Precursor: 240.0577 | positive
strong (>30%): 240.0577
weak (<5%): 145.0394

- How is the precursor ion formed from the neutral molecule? [M+H]+
- Possible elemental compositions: C10H7F2N3O2 (-0.9 ppm), C15H10ClN (+1.0 ppm), C5H8ClF2N7 (+2.7 ppm), C11H11FNO2P (-3.0 ppm), C7H14ClN3O2S (+3.8 ppm); 8 CHNOPSFCl formulas within 5 ppm
- What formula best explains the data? C10H7F2N3O2
- Any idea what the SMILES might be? O=C(O)c1cnn(-c2ccncc2)c1C(F)F
- Which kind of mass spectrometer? Orbitrap ID-X
- CE: NCE 20
